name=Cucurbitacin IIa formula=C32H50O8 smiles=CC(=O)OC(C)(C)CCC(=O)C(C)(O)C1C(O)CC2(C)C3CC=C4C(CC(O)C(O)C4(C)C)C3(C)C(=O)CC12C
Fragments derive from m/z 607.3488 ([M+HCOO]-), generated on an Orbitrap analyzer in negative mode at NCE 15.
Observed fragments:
INTENSE, above 30% of base peak: m/z 59.0132	561.3437
MODERATE, 5-30%: m/z 501.3229	607.3506
FAINT, below 5%: m/z 483.3104	543.3326
